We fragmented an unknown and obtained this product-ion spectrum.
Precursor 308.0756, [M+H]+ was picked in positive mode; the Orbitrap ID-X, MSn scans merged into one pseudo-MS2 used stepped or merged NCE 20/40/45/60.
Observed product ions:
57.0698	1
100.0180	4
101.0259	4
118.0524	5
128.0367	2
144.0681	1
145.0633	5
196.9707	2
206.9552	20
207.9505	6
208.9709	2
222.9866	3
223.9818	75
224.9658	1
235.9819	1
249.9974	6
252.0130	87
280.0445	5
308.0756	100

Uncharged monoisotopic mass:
307.0684
Can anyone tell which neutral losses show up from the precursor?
C2H4 (ethylene) to 280.0445; C4H8 (butene) to 252.0130
Elemental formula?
C14H18BrN3
Structural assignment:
CCCCN(CC)c1ncnc2ccc(Br)cc12
